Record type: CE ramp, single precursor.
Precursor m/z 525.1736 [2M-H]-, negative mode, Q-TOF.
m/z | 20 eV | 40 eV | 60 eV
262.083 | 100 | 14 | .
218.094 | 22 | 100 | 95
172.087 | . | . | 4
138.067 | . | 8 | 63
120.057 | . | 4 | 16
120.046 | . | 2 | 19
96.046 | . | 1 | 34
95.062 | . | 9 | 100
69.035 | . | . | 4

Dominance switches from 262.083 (C12H12N3O4-) to 95.062 (C5H7N2-) across the collision energy range.
fragments	262.083 C12H12N3O4-, 218.094 C11H12N3O2-, 138.067 C6H8N3O-, 120.057 C6H6N3-, 96.046 C5H6NO-, 95.062 C5H7N2-
formula	C12H13N3O4
name	5-{[(5-ethyl-1H-pyrazol-3-yl)formamido]methyl}furan-2-carboxylic acid
smiles	CCc1cc(C(=O)NCc2ccc(C(=O)O)o2)n[nH]1
